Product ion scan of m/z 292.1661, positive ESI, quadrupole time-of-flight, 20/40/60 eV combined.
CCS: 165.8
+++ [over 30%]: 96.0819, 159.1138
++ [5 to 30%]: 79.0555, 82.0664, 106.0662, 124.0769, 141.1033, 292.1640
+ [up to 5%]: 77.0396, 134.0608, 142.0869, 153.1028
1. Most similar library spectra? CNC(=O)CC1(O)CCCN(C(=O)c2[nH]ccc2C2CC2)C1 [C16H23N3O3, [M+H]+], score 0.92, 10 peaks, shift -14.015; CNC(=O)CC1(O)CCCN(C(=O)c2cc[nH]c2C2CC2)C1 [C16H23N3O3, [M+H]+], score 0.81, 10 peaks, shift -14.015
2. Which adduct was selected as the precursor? [M+H]+
3. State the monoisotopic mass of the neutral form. 291.1583
4. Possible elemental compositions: C15H21N3O3 (+1.8 ppm), C12H22FN3O4 (-2.1 ppm), C9H22N7O2P (+5.4 ppm), C10H21F4N3O2 (+6.3 ppm), C13H18FN7 (-6.7 ppm); 14 CHNOPSFCl formulas within 10 ppm
5. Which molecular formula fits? C15H21N3O3
6. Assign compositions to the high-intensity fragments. 159.1138 C7H15N2O2+; 141.1033 C7H13N2O+; 106.0662 C7H8N+; 96.0819 C6H10N+; 82.0664 C5H8N+
7. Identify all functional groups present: amide, alcohol, piperidine
8. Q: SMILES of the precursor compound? NC(=O)CC1(O)CCCN(C(=O)c2[nH]ccc2C2CC2)C1
